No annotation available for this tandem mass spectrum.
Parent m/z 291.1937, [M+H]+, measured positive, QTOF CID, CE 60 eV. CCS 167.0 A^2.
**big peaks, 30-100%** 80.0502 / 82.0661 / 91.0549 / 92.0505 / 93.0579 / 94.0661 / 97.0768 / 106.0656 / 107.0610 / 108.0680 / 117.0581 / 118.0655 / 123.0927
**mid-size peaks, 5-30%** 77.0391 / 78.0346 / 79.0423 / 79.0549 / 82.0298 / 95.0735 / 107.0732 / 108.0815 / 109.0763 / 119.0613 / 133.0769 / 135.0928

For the [M+H]+ case the neutral comes to 291.1937 - 1.0073 = 290.1864 Da.
12 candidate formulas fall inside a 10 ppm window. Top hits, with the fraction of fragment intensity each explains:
C11H23FN6O2 -0.8 ppm, 62%
C12H27N4O2P -2.5 ppm, 62%
C14H22N6O +3.2 ppm, 100%
C9H22F4N6 +7.6 ppm, 19%
C11H26N6OS -8.5 ppm, 57%
Fragments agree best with C14H22N6O, which has 7 rings plus double bonds and a +3.2 ppm error.
The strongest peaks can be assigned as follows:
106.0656 C7H8N+, loss of C7H15N5O
94.0661 C6H8N+, loss of C8H15N5O
93.0579 C6H7N+, loss of C8H16N5O
92.0505 C6H6N+, loss of C8H17N5O
80.0502 C5H6N+, loss of C9H17N5O
So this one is 4-[(3S,4S)-1-[2-(3,5-dimethyl-1H-pyrazol-1-yl)ethyl]-4-methoxypyrrolidin-3-yl]-1H-1,2,3-triazole, C14H22N6O, with SMILES COC1CN(CCn2nc(C)cc2C)CC1c1c[nH]nn1.
